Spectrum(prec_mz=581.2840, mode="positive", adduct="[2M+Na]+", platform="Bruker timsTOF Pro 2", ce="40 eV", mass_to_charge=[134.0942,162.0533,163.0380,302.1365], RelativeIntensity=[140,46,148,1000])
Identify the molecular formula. C15H21NO4. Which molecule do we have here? 1-[3-(furan-2-yl)propanamido]cycloheptane-1-carboxylic acid. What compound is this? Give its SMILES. o1cccc1CCC(=O)NC1(C(=O)O)CCCCCC1.
